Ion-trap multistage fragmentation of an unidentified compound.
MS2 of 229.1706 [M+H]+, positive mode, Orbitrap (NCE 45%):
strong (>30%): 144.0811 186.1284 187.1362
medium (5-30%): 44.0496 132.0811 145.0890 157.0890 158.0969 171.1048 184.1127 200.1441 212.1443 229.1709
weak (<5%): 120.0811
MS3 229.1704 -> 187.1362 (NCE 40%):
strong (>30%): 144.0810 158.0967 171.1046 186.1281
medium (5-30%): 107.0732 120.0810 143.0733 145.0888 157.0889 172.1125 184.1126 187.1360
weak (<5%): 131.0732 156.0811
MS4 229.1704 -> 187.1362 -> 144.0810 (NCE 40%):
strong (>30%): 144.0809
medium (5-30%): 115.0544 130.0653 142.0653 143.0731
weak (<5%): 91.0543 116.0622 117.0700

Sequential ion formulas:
C15H21N2+ -(C2H4N)-> C13H17N+ -(C3H7)-> C10H10N+
Determine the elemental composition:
C15H20N2
Which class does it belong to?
Benzodiazepines / 1,4-benzodiazepines
Please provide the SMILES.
c1cc2c3c(c1)C1CCCC1CN3CCNC2
Compound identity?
Vabicaserin
